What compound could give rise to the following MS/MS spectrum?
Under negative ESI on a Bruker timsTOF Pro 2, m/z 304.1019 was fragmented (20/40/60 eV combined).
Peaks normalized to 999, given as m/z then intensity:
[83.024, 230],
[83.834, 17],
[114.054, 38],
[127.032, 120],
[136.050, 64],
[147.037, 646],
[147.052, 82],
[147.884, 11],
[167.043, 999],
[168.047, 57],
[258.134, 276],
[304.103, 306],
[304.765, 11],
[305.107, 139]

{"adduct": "[M-H]-", "formula": "C14H13F2N5O", "smiles": "N#CC1CNCC1NC(=O)c1c(C(F)F)nc2ccccn12"}
